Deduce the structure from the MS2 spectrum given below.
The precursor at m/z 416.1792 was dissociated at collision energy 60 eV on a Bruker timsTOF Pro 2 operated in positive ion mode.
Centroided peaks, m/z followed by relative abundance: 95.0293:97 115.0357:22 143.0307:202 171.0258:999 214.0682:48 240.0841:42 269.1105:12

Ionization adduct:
[M+H]+
Which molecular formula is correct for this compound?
C22H23F2N3O3
Molecular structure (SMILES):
O=C(c1cccc(OC(F)F)c1)N1CCN(CC(=O)N2CCc3ccccc32)CC1
